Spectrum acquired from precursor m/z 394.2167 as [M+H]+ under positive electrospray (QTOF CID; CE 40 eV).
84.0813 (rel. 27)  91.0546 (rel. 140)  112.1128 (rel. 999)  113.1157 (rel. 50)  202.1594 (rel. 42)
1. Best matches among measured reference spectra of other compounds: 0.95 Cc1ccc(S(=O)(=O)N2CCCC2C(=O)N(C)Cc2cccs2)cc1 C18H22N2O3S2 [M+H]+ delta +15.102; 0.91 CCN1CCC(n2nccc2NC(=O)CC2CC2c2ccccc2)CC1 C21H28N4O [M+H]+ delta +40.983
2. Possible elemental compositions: C20H31N3O3S (+2.1 ppm), C12H27F4N7O3 (-4.4 ppm), C10H26F3N9O4 (+8.7 ppm), C16H27N9OS (+8.9 ppm); 57 CHNOPSFCl formulas within 10 ppm
3. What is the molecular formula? C20H31N3O3S
4. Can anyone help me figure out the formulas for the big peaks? 112.1128 C7H14N+; 91.0546 C7H7+
5. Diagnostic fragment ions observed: 91.0546 = benzyl/tropylium, 84.0813 = tetrahydropyridinium (piperidine type)
6. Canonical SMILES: CC1(C)CCCNC1C(=O)NC1CCN(S(=O)(=O)Cc2ccccc2)CC1
